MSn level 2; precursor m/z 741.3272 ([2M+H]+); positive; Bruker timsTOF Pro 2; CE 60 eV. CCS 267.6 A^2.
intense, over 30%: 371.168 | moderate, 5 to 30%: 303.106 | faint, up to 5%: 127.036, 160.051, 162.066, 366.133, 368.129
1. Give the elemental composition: C20H20F2N4O
2. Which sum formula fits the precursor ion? C40H41F4N8O2+
3. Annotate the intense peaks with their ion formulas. 371.168 C20H21F2N4O+
4. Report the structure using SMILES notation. Cn1cnc2cc(C(=O)N(Cc3cc(F)ccc3F)C3CCCC3)cnc21
